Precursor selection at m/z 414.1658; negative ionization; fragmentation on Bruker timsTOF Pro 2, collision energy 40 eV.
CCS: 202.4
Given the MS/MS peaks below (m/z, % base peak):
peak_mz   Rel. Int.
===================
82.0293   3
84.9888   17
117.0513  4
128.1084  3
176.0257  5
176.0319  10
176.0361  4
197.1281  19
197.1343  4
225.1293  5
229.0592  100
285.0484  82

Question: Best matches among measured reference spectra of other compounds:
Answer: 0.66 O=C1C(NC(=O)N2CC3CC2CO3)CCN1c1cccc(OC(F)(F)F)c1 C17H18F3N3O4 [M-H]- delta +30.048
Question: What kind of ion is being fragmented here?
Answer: [M-H]-
Question: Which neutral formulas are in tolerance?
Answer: C22H26FN3O2S (+0.2 ppm), C23H30NO2PS (-1.0 ppm), C15H30ClN3O8 (+2.2 ppm), C14H30N3O9P (+2.7 ppm), C19H24F3N3O4 (+2.9 ppm); 125 CHNOPSFCl formulas within 10 ppm
Question: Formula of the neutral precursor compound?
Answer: C19H24F3N3O4
Question: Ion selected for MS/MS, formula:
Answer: C19H23F3N3O4-
Question: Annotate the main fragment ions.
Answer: 229.0592 C10H8F3N2O-, 176.0319 C10H4F2N-, 84.9888 CF3O-
Question: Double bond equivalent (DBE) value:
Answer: 8
Question: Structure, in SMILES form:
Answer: CCC1CN(C(=O)NC2CCN(c3cccc(OC(F)(F)F)c3)C2=O)CC(C)O1
